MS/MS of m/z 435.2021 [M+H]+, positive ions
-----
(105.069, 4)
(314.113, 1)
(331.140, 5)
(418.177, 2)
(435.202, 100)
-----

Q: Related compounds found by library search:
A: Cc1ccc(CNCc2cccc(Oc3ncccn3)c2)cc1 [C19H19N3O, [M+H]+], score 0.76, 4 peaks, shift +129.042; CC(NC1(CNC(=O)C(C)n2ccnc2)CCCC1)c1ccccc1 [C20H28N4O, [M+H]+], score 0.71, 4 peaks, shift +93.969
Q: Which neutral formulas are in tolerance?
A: C17H36Cl2N2O6 (-0.5 ppm), C24H26N4O4 (-1.3 ppm), C27H25F3N2 (-5.0 ppm); 77 CHNOPSFCl formulas within 5 ppm
Q: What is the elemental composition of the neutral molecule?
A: C24H26N4O4
Q: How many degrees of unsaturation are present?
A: 14
Q: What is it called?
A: METHYL 2-(4-CARBAMOYLPIPERIDIN-1-YL)-4-OXO-3-(2-PHENYLETHYL)-3,4-DIHYDROQUINAZOLINE-7-CARBOXYLATE
Q: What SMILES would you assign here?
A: O=C(N)C1CCN(c2nc3cc(C(=O)OC)ccc3c(=O)n2CCc2ccccc2)CC1
Q: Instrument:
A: Orbitrap ID-X
Q: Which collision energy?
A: NCE 20
